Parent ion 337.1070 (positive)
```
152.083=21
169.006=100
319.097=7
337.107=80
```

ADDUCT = [M+H]+
FORMULA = C15H17ClN4O3
PRECURSOR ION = C15H18ClN4O3+
FRAGMENTS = 319.097 C15H16ClN4O2+, 169.006 C8H6ClO2+, 152.083 C7H10N3O+
NEUTRAL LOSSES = H2O (water) to 319.097
RDBE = 9
SMILES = COc1cccc(Cl)c1C(=O)NCC1CCC(c2ncn[nH]2)O1
INSTRUMENT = Bruker timsTOF Pro 2
COLLISION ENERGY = 20 eV
CCS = 175.6
